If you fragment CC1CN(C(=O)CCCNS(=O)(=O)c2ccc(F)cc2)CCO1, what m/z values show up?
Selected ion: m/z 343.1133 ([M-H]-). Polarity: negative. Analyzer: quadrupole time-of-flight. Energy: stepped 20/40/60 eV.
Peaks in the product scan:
79.9817  5 / 95.0310  14 / 110.0419  28 / 158.9926  60 / 174.0033  81 / 242.0297  18 / 343.1141  100
